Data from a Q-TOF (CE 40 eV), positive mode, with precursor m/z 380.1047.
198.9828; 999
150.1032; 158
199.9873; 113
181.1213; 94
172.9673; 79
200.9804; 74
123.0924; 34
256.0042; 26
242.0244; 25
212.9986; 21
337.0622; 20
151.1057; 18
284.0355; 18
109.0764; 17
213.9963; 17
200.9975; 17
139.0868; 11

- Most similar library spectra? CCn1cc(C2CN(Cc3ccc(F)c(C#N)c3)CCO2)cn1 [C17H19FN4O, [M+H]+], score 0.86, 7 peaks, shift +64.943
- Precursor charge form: [M+H]+
- Formulas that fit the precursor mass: C13H19F5NO4P (+0.6 ppm), C17H19Cl2N5O (+2.0 ppm), C16H20ClF2NO5 (-6.3 ppm), C14H19ClFN3O6 (+7.3 ppm), C12H21ClF3N3O3S (+7.9 ppm); 142 CHNOPSFCl formulas within 10 ppm
- what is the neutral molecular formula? C17H19Cl2N5O
- What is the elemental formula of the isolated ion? C17H20Cl2N5O+
- m/z 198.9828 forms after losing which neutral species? C9H15N3O
- Canonical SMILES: Cc1n[nH]c(C)c1C1COCCN1Cc1cn2cc(Cl)cc(Cl)c2n1
